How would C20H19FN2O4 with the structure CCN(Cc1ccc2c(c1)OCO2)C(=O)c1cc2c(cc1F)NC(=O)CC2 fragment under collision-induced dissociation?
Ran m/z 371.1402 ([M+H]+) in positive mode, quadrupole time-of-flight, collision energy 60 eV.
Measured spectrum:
strong (>30%): 135.0449
medium (5-30%): 77.0390 79.0545 105.0341
weak (<5%): 192.0465
